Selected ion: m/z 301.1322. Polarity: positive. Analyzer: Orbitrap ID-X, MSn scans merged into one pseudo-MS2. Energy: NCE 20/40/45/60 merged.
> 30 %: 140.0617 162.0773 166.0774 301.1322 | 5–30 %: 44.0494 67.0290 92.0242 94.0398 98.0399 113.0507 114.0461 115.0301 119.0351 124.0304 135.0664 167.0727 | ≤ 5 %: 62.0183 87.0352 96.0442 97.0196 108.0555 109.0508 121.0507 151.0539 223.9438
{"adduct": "[M+H]+", "formula": "C13H13FN8", "fragments": "166.0774 C8H9FN3+; 162.0773 C7H8N5+; 140.0617 C6H7FN3+; 135.0664 C6H7N4+; 124.0304 C5H3FN3+; 119.0351 C5H3N4+; 114.0461 C4H5FN3+; 44.0494 C2H6N+", "groups": "piperazine, imidazole, pyrimidine, aryl fluoride", "smiles": "Fc1cnc(N2CCN(c3ncnc4nc[nH]c34)CC2)nc1"}
